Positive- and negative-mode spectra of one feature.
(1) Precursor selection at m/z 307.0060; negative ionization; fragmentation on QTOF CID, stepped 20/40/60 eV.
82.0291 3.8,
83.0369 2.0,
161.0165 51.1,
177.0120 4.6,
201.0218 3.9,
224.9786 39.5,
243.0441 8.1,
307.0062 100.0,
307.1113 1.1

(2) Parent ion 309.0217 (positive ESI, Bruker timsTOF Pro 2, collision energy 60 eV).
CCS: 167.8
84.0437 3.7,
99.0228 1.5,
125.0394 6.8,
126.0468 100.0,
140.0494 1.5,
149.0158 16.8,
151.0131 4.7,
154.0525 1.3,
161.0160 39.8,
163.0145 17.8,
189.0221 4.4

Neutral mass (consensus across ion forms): 308.0133 from 307.0060 as [M-H]-; 308.0144 from 309.0217 as [M+H]+
Which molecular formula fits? C12H9ClN4O2S
Product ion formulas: from the [M+H]+ precursor, 161.0160 C10H6Cl+; 126.0468 C10H6+; 125.0394 C10H5+
Predicted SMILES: O=S(=O)(Nc1nnc[nH]1)c1ccc(Cl)c2ccccc12
